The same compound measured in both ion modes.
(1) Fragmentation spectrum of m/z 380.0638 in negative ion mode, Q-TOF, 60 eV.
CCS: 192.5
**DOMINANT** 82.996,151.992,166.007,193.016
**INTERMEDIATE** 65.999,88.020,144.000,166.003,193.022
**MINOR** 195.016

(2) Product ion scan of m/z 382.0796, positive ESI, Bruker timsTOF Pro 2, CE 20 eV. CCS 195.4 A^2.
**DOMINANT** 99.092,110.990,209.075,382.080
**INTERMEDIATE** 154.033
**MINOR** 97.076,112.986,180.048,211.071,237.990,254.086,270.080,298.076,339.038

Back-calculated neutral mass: 381.0711 from 380.0638 as [M-H]-; 381.0723 from 382.0796 as [M+H]+.
Which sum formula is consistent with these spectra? C17H17ClFN3O2S
Propose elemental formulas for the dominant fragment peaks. from the [M-H]- precursor, 193.016 C9H6ClN2O-, 166.007 C8H5ClNO-, 82.996 C4H3S-, 65.999 C3NO-
Please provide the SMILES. O=C(CN1CCN(C(=O)c2cccs2)CC1)Nc1cc(Cl)ccc1F
